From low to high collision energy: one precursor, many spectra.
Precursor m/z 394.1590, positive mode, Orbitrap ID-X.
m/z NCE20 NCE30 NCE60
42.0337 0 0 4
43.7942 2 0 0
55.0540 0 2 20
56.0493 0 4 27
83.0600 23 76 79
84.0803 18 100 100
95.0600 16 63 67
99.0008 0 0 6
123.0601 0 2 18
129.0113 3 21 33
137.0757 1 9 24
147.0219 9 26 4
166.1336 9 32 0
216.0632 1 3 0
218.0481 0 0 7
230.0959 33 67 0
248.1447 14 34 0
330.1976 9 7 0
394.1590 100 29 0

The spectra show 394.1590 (C19H25FN3O3S+) as the strongest signal at low energy, with 84.0803 (C5H10N+) taking its place at high energy.
Question: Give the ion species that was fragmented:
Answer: [M+H]+
Question: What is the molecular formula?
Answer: C19H24FN3O3S
Question: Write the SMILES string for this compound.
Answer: Cc1cc(CCC(=O)N2CCC(S(=O)(=O)c3nccn3C)CC2)ccc1F
